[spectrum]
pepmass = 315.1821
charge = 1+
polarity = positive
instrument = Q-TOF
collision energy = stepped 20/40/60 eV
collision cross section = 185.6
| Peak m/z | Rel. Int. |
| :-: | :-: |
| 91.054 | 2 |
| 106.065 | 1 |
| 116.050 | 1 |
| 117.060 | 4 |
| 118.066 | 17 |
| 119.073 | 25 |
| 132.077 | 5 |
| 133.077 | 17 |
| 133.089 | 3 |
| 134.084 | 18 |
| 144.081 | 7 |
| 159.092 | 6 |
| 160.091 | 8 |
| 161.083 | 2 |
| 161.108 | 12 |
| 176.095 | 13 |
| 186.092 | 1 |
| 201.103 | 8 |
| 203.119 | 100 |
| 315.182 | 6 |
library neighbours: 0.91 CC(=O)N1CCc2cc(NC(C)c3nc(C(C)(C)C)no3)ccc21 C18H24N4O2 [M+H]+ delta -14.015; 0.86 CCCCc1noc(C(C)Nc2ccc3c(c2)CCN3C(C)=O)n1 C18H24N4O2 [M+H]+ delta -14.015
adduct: [M+H]+
formula: C17H22N4O2
fragments: 203.119 C12H15N2O+; 201.103 C12H13N2O+; 176.095 C10H12N2O+; 161.108 C10H13N2+; 134.084 C8H10N2+; 133.077 C8H9N2+; 119.073 C8H9N+; 118.066 C8H8N+
smiles: CC(=O)N1CCc2cc(NC(C)c3nc(C(C)C)no3)ccc21
